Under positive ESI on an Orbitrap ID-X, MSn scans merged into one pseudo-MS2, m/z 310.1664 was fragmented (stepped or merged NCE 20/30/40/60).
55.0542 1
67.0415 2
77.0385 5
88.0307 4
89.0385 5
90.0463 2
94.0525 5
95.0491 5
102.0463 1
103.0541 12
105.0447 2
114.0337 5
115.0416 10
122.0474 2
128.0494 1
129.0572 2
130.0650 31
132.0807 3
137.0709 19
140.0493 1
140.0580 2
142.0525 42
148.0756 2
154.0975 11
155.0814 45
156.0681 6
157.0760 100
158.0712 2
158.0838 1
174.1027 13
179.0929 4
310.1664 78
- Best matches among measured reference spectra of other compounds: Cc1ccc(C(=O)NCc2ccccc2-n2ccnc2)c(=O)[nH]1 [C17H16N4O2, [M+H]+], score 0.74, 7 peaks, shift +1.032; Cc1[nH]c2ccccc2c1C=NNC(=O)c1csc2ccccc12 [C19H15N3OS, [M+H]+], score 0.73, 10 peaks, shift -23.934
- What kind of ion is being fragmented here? [M+H]+
- Calc. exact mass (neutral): 309.1590
- Candidate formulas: C17H19N5O (+0.5 ppm), C9H20F5N5O (+1.0 ppm), C13H24FNO6 (+1.2 ppm), C14H20FN5O2 (-3.2 ppm), C15H24N3O2P (-4.8 ppm); 11 CHNOPSFCl formulas within 5 ppm
- Formula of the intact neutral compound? C17H19N5O
- Which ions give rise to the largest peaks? 157.0760 C10H9N2+; 142.0525 C9H6N2+; 130.0650 C9H8N+
- Candidate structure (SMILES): c1(C(C)C)cc(C(=O)NN=Cc2c(C)[nH]c3ccccc23)n[nH]1
